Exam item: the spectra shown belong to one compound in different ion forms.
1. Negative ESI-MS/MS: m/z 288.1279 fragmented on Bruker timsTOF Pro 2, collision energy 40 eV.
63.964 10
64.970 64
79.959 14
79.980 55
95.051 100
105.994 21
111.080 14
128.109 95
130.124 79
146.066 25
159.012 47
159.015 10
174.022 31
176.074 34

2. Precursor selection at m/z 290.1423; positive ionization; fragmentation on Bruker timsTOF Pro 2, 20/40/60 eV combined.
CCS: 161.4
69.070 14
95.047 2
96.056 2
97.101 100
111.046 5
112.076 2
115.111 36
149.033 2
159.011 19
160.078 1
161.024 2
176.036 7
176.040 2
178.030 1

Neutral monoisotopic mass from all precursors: 289.1352 from 288.1279 as [M-H]-, 289.1350 from 290.1423 as [M+H]+.
Formula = C13H23NO4S
Fragments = from the [M-H]- precursor, 130.124 C7H16NO-, 128.109 C7H14NO-, 95.051 C6H7O-, 79.980 H2NO2S-, 64.970 HO2S-
Name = N-(1-hydroxy-4,4-dimethylpentan-3-yl)-2,5-dimethylfuran-3-sulfonamide
Smiles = Cc1cc(S(=O)(=O)NC(CCO)C(C)(C)C)c(C)o1
